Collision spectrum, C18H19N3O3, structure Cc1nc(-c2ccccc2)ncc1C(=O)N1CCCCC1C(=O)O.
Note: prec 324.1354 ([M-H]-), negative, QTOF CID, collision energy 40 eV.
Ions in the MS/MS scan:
strong (>30%): 169.0774
medium (5-30%): 136.0766 278.1297 280.1456 249.0910 134.0608
weak (<5%): 197.0719 264.1144
Ion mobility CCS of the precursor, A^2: 183.1
